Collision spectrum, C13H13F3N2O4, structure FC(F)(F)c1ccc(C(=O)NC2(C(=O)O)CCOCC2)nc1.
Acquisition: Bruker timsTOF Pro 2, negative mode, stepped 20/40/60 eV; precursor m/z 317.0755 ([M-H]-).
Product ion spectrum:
(76.019, 4);(106.010, 9);(122.041, 4);(126.016, 22);(146.023, 61);(160.038, 4);(161.033, 19);(187.049, 5);(215.080, 15);(245.091, 93);(253.079, 2);(273.086, 100);(317.076, 14)
